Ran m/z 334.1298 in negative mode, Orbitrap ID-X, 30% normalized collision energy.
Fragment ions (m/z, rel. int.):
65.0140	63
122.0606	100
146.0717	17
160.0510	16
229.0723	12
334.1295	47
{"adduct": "[M-H]-", "formula": "C18H17N5O2", "precursor_ion": "C18H16N5O2-", "fragments": "122.0606 C7H8NO-", "rdbe": "13", "smiles": "NC(=O)c1cccc(Nc2nccc(Nc3cc(O)ccc3C)n2)c1", "name": "Lck inhibitor 2"}
